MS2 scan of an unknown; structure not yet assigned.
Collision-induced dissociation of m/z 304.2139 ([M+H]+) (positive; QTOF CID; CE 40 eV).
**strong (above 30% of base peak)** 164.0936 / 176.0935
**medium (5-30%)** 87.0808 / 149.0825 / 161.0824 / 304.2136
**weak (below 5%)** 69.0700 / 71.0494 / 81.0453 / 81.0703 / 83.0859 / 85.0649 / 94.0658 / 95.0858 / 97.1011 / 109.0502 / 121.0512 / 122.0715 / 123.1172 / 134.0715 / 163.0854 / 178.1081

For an [M+H]+ ion, the uncharged species has mass 304.2139 - 1.0073 = 303.2066 Da.
Accurate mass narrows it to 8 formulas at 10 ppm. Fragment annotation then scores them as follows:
C16H25N5O +2.4 ppm, 100%
C14H30N3O2P -3.1 ppm, 93%
C15H30ClN3O -3.7 ppm, 91%
C15H29NO5 +6.8 ppm, 95%
Best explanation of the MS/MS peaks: C16H25N5O (+2.4 ppm, RDBE 7).
Main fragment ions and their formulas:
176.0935 C8H10N5+, loss of C8H16O
164.0936 C7H10N5+, loss of C9H16O
161.0824 C8H9N4+, loss of C8H17NO
149.0825 C7H9N4+, loss of C9H17NO
87.0808 C5H11O+, loss of C11H15N5
These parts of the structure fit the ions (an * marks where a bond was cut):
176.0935 *CNc1c(C)c(C)nc2ncnn12
164.0936 *Nc1c(C)c(C)nc2ncnn12
149.0825 *c1c(C)c(C)nc2ncnn12
87.0808 *OC(*)C(C)(C)C
Top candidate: N-{[(2S,3R)-2-tert-butyloxolan-3-yl]methyl}-5,6-dimethyl-[1,2,4]triazolo[1,5-a]pyrimidin-7-amine, C16H25N5O, SMILES Cc1nc2ncnn2c(NCC2CCOC2C(C)(C)C)c1C
